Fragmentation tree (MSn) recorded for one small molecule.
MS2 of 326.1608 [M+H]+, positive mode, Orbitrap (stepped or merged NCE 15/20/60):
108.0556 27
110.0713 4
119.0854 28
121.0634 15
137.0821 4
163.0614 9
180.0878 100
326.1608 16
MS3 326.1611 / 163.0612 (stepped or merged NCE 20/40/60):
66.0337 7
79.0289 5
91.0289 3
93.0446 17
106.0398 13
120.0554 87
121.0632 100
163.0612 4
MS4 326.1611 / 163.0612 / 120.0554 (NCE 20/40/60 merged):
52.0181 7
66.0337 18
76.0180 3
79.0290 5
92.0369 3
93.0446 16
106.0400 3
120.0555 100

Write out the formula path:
C17H20N5O2+, minus C10H13NO gives C7H7N4O+, minus CHNO gives C6H6N3+
formula: C17H19N5O2
smiles: c1c(CC(=O)Nc2nnc(-c3cc(C)nn3C)o2)ccc(C)c1C
